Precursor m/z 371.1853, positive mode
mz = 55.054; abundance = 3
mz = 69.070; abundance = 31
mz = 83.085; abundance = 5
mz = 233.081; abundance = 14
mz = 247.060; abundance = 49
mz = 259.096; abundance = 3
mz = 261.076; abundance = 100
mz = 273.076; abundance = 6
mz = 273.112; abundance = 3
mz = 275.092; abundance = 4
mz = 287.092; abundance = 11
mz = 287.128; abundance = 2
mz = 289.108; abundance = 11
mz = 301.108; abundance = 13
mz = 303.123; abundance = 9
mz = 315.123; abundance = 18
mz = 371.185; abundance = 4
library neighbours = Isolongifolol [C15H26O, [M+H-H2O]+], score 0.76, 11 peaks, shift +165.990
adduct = [M+H]+
formula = C22H26O5
fragments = 315.123 C18H19O5+; 301.108 C17H17O5+; 289.108 C16H17O5+; 287.092 C16H15O5+; 261.076 C14H13O5+; 247.060 C13H11O5+; 233.081 C13H13O4+; 69.070 C5H9+
rdbe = 10
smiles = COC1=C(C)C(=O)c2c(cc(O)c3c2OC(C)C3(C)CCC=C(C)C)C1=O
name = Furaquinocin C
instrument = Orbitrap ID-X
collision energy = NCE 30
